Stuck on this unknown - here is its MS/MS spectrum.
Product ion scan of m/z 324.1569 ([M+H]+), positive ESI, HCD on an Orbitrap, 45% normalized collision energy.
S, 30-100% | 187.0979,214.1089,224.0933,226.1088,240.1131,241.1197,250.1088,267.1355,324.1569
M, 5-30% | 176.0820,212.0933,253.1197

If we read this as [M+H]+, the neutral should be 324.1569 - 1.0073 = 323.1496 Da.
Tolerance 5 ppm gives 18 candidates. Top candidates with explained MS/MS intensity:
C16H17N7O +0.5 ppm, 100%
C8H18F5N7O +1.0 ppm, 69%
C12H22FN3O6 +1.1 ppm, 82%
C13H26FN3OS2 -1.6 ppm, 89%
C11H17F4N7 +4.5 ppm, 58%
Most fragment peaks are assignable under C16H17N7O, so it is kept (+0.5 ppm, RDBE 12).
With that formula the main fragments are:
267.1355 C14H15N6+, loss of C2H3NO
253.1197 C13H13N6+, loss of C3H5NO
250.1088 C14H12N5+, loss of C2H6N2O
241.1197 C12H13N6+, loss of C4H5NO
224.0933 C12H10N5+, loss of C4H8N2O
Pieces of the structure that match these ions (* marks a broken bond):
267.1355 *CC(*)n1cc(Nc2nccn3nc(C4CC4)cc23)cn1
253.1197 *C(*)n1cc(Nc2nccn3nc(C4CC4)cc23)cn1
241.1197 *n1cc(Nc2nccn3nc(C4CC4)cc23)cn1
Correct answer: O=C1NCCC1n1cc(Nc2nccn3nc(C4CC4)cc23)cn1 with formula C16H17N7O
